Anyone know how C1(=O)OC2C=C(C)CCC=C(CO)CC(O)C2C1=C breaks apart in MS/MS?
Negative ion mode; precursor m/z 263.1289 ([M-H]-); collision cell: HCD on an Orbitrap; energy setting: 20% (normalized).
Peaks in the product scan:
>30% at m/z 84.021	85.029	99.045	201.128	219.138	263.127.
5-30% at m/z 57.034	111.045	121.102	151.076	189.128	191.143	245.117.
